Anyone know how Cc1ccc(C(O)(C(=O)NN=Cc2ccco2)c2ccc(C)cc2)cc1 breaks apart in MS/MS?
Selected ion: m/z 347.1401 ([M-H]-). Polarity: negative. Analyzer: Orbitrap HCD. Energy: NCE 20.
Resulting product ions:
HIGH [30-100%]: 109.0401, 347.1400
MID [5-30%]: 41.9980, 81.0452, 211.1122
LOW [0-5%]: 81.0340
